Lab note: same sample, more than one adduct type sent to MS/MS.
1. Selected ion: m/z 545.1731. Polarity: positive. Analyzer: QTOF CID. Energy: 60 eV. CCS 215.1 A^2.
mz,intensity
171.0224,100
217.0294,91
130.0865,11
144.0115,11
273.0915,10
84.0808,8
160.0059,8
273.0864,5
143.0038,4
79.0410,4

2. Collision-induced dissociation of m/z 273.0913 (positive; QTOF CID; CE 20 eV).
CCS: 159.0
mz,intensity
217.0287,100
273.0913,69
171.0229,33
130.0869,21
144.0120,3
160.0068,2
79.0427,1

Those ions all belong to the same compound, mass 272.0829 from 545.1731 as [2M+H]+; 272.0840 from 273.0913 as [M+H]+.
1. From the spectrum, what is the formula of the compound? C11H16N2O4S
2. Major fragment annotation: from the [2M+H]+ precursor, 171.0224 C6H7N2O2S+, 160.0059 C5H6NO3S+, 144.0115 C5H6NO2S+, 130.0865 C6H12NO2+, 84.0808 C5H10N+
3. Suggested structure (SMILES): CCC(C)N(CC(=O)O)S(=O)(=O)c1cccnc1
